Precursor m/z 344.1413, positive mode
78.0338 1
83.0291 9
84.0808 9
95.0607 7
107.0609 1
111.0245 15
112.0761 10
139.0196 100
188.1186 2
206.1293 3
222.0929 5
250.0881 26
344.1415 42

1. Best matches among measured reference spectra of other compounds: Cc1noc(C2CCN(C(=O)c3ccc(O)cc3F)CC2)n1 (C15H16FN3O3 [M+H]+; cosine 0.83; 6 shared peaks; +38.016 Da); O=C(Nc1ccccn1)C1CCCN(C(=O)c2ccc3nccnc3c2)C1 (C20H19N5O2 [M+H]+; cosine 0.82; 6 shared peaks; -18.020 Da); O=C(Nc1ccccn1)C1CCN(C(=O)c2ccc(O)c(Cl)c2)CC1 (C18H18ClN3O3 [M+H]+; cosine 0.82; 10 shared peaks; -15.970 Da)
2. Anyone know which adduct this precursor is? [M+H]+
3. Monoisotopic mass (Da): 343.1332
4. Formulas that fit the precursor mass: C15H19F2N3O4 (-1.0 ppm), C9H20F2N7O3P (+2.0 ppm), C18H18FN3O3 (+2.3 ppm), C10H22FN5O5S (+4.2 ppm), C12H20F3N3O5 (-4.3 ppm); 59 CHNOPSFCl formulas within 10 ppm
5. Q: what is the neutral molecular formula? C18H18FN3O3
6. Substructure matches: amide; phenol; benzene ring; pyridine; piperidine; aryl fluoride
7. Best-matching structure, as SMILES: Oc1ccc(C(=O)N2CCCC(C(=O)Nc3ccccn3)C2)cc1F
8. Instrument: Bruker timsTOF Pro 2
9. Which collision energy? stepped 20/40/60 eV
10. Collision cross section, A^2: 179.6
